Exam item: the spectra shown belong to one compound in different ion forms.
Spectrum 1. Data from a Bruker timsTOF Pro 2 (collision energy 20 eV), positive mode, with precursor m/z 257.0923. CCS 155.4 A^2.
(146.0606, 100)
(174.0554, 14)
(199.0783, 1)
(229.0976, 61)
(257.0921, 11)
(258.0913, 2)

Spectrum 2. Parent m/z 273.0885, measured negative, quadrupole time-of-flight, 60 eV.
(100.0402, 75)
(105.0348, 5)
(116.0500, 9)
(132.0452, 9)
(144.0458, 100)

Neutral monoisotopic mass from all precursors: 274.0956 from 257.0923 as [M+H-H2O]+, 274.0958 from 273.0885 as [M-H]-.
Formula: C14H14N2O4
Fragments: from the [M+H-H2O]+ precursor, 229.0976 C13H13N2O2+, 174.0554 C10H8NO2+, 146.0606 C9H8NO+
Smiles: C1(=O)c2ccccc2CN1CC(=O)NC1(C(=O)O)CC1
